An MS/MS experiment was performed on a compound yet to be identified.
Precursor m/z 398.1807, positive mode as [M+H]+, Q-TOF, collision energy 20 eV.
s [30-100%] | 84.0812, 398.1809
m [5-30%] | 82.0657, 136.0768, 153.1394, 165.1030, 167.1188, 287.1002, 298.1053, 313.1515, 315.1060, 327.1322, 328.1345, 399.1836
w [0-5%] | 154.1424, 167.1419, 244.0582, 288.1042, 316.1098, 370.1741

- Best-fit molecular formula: C18H22F3N5O2
- Top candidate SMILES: Cc1c(C(=O)N(C)Cc2cccc(OC(F)(F)F)c2)nnn1C1CCNCC1
